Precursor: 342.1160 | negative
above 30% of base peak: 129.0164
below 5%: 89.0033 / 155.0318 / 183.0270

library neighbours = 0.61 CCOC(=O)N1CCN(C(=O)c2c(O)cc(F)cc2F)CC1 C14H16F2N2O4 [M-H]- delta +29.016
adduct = [M-H]-
formula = C16H19F2NO5
rdbe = 7
groups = carboxylic acid; amide; benzene ring; aryl fluoride
smiles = CC(Oc1ccc(F)c(F)c1)C(=O)N(CC(=O)O)C1CCOCC1
instrument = Bruker timsTOF Pro 2
collision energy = 40 eV
ccs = 178.8
